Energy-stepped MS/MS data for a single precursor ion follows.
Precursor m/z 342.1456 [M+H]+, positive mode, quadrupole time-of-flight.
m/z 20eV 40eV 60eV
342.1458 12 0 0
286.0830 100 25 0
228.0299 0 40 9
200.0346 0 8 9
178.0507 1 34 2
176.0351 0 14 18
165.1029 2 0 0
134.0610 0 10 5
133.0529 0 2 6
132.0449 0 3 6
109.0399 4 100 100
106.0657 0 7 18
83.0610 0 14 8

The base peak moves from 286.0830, C14H12N3O4+, at the lowest energy to 109.0399, C5H5N2O+, at the highest.
Q: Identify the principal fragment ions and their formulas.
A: 286.0830 C14H12N3O4+; 178.0507 C9H8NO3+; 176.0351 C9H6NO3+; 134.0610 C8H8NO+; 109.0399 C5H5N2O+; 106.0657 C7H8N+; 83.0610 C4H7N2+
Q: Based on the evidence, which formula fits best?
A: C18H19N3O4
Q: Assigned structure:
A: Cc1c(C(=O)Nc2ccc3oc(C(=O)O)cc3c2)cnn1C(C)(C)C
